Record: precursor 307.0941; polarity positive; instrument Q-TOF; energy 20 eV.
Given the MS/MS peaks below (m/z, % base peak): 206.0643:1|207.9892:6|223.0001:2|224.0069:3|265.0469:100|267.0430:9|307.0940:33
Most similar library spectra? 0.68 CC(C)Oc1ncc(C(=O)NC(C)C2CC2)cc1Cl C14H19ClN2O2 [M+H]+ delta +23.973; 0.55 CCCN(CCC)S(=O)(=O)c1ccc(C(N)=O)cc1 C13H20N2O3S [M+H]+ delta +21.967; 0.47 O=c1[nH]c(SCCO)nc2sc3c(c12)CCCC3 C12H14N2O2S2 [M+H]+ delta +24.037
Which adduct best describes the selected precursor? [M+H]+
Enter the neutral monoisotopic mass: 306.0861
Formulas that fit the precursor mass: C15H18N2OS2 (+2.5 ppm), C13H20FO3PS (+4.4 ppm), C10H18F3O5P (+7.9 ppm); 64 CHNOPSFCl formulas within 10 ppm
Which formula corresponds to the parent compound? C15H18N2OS2
Structure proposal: C=CCn1c(SC(C)C)nc2sc3c(c2c1=O)CCC3
